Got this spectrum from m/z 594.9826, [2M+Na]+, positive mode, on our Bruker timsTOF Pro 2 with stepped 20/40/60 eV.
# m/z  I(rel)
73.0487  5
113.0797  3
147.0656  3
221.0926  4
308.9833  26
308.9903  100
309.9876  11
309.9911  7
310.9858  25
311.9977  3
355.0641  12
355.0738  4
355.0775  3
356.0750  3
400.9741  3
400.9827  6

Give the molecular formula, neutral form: C11H8ClFN2O2S.
